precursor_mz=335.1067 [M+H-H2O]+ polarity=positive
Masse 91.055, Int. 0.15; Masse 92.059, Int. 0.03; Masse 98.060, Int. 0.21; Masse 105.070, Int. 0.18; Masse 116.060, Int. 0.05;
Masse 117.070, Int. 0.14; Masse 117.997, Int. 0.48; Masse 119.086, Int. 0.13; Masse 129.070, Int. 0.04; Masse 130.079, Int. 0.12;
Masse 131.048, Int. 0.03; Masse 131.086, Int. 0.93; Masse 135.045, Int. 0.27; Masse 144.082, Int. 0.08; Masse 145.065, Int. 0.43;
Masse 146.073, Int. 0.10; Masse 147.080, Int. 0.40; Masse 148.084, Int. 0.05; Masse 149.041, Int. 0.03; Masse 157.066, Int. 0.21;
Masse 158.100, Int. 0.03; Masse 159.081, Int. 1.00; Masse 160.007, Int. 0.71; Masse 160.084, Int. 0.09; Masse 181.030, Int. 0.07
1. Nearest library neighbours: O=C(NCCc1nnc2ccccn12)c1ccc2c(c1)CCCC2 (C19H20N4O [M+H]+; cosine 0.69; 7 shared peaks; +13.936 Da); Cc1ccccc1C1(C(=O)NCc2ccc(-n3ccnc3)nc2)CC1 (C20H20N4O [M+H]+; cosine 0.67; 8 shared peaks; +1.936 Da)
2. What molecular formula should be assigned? C16H20N2O5S
3. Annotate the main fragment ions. 160.007 C5H6NO3S+; 159.081 C11H11O+; 157.066 C11H9O+; 147.080 C10H11O+; 145.065 C10H9O+; 131.086 C10H11+; 117.997 C3H4NO2S+; 98.060 C5H8NO+
4. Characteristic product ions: 91.055 = benzyl/tropylium
5. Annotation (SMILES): Cc1ccc(CC(CNS(=O)(=O)c2c(C)noc2C)C(=O)O)cc1
6. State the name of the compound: 3-(3,5-dimethyl-1,2-oxazole-4-sulfonamido)-2-[(4-methylphenyl)methyl]propanoic acid
7. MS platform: Bruker timsTOF Pro 2
8. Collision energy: 40 eV
9. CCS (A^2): 176.7
